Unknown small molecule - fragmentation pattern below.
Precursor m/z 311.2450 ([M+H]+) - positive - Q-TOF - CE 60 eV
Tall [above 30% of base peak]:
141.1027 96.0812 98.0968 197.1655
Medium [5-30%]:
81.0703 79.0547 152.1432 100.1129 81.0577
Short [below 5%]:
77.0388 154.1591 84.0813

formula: C16H30N4O2
smiles: CCN1CN(C(=O)NCC2CCCN(CC(C)C)C2)CC1=O
